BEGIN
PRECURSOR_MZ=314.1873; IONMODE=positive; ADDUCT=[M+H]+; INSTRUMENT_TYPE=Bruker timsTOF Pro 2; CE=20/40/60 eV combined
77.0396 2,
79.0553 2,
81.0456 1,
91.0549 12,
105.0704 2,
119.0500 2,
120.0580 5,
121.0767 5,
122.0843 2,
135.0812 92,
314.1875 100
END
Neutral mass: 313.1790. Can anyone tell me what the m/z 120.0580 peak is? C6H6N3+. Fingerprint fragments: 91.0549 = benzyl/tropylium. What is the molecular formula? C18H23N3O2. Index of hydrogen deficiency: 9. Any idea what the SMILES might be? COc1ccc(CN(C)C(=O)C2CCc3cncn3C2)cc1C.
